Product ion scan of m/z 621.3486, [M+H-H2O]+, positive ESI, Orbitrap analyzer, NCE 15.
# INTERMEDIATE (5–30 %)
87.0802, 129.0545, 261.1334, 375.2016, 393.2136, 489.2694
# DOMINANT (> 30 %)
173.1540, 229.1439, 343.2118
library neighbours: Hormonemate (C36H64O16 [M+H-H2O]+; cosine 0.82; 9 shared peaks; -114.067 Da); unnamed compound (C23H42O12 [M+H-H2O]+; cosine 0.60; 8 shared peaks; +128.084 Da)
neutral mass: 638.3514
candidate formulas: C31H49F2N6O4P (-0.3 ppm), C30H54O14 (+0.8 ppm), C28H44F6N8O2 (+4.3 ppm), C37H57Cl2FOS (+4.3 ppm); 230 CHNOPSFCl formulas within 5 ppm
formula: C30H54O14
fragments: 489.2694 C24H41O10+; 393.2136 C18H33O9+; 375.2016 C18H31O8+; 343.2118 C18H31O6+; 261.1334 C12H21O6+; 229.1439 C12H21O4+; 173.1540 C10H21O2+; 87.0802 C5H11O+
groups: ester, alcohol
smiles: CCC(C)C(O)C(=O)OC(C(=O)OC(C(=O)OC(C(=O)OCC(O)C(O)C(O)C(O)CO)C(C)CC)C(C)CC)C(C)CC
